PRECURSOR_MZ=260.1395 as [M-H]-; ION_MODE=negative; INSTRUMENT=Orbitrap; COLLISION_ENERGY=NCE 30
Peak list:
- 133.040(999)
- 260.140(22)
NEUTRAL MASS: 261.1477
CANDIDATE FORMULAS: C9H20ClN7 (-0.4 ppm), C9H19F4N3O (+1.3 ppm), C7H16FN9O (+2.3 ppm), C14H19N3O2 (-3.6 ppm)
FORMULA: C14H19N3O2
PRECURSOR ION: C14H18N3O2-
SMILES: Cc1cc(C#N)c(=O)[nH]c1C(=O)NCCCC(C)C
